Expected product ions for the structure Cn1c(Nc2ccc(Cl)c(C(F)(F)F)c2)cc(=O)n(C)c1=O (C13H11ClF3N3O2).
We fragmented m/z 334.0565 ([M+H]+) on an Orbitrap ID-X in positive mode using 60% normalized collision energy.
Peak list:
LARGE [over 30%]: [245.9931, 235.0248, 220.0138, 217.9981, 215.0183, 193.9979 [C7H4ClF3N+], 175.0666, 89.0707]
